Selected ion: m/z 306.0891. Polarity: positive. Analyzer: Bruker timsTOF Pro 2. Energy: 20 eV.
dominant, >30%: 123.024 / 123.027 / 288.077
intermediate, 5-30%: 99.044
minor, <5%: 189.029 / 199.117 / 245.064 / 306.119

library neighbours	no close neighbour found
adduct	[M+H]+
formula	C14H12FN3O4
fragments	288.077 C14H11FN3O3+; 99.044 C5H7O2+
neutral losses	H2O (water) to 288.077
smiles	O=C(NC1CC(C(=O)O)C1)c1noc(-c2cccc(F)c2)n1
name	(1r,3r)-3-[5-(3-fluorophenyl)-1,2,4-oxadiazole-3-amido]cyclobutane-1-carboxylic acid
